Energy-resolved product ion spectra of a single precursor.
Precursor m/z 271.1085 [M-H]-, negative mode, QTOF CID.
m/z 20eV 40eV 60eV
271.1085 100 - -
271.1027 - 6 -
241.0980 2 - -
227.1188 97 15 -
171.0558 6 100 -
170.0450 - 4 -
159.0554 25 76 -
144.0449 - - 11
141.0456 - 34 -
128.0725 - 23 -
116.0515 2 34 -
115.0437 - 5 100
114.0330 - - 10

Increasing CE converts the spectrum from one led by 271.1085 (C15H15N2O3-) to one led by 115.0437 (C8H5N-).
Which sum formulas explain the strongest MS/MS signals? 227.1188 C14H15N2O-, 171.0558 C10H7N2O-, 144.0449 C9H6NO-, 141.0456 C9H5N2-, 128.0725 C6H10NO2-, 116.0515 C8H6N-, 115.0437 C8H5N-, 114.0330 C8H4N-. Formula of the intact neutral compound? C15H16N2O3. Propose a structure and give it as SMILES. CC1(C(=O)O)CCN(C(=O)c2ccc3[nH]ccc3c2)C1. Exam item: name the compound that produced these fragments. 1-(1H-indole-5-carbonyl)-3-methylpyrrolidine-3-carboxylic acid.
